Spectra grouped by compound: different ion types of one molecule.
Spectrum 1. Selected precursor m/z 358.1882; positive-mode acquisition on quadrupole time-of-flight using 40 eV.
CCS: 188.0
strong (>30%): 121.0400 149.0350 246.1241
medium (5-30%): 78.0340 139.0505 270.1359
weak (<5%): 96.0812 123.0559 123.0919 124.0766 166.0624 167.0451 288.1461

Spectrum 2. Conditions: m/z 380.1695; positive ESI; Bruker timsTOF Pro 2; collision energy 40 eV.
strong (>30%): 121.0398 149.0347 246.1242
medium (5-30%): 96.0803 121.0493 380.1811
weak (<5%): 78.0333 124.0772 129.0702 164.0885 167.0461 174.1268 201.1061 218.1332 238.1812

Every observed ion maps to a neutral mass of 357.1809 from 358.1882 as [M+H]+; 357.1803 from 380.1695 as [M+Na]+.
FORMULA: C18H23N5O3
FRAGMENTS: from the [M+H]+ precursor, 270.1359 C14H16N5O+, 246.1241 C13H16N3O2+, 149.0350 C7H5N2O2+, 121.0400 C6H5N2O+, 78.0340 C5H4N+
SMILES: CC(C)c1nc(C2CCCCCN2C(=O)c2ccc(C(N)=O)cn2)no1
